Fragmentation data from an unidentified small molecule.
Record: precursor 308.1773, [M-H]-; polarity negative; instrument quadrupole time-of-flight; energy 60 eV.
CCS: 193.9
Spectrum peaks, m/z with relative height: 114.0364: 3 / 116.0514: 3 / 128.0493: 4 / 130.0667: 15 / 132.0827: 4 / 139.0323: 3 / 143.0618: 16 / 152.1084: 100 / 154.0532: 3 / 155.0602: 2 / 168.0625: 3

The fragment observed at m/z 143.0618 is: C9H7N2-
Neutral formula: C19H23N3O
How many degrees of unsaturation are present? 10
Give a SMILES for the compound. O=C(NCc1ccc(-c2c[nH]cn2)cc1)C1CCC2(CC1)CC2
Compound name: N-{[4-(1H-imidazol-4-yl)phenyl]methyl}spiro[2.5]octane-6-carboxamide
